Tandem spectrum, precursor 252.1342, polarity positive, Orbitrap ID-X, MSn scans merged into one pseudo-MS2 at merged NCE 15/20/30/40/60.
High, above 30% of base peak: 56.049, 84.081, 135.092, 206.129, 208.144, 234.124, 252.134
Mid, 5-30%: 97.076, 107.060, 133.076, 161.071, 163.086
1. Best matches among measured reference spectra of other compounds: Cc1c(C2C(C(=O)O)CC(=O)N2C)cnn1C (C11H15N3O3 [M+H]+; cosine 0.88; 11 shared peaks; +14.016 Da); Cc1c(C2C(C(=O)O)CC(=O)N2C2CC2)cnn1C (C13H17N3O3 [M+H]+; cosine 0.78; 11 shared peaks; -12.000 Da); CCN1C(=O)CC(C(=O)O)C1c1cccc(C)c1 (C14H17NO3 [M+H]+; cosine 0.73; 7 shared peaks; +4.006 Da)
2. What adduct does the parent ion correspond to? [M+H]+
3. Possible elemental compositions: C12H17N3O3 (-0.3 ppm), C10H19F2N3S (+0.6 ppm), C7H18ClN7O (+3.1 ppm), C9H18FN3O4 (-4.8 ppm)
4. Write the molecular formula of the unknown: C12H17N3O3
5. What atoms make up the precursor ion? C12H18N3O3+
6. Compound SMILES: c1(C)c(C2C(C(=O)O)CC(=O)N2CC)cnn1C
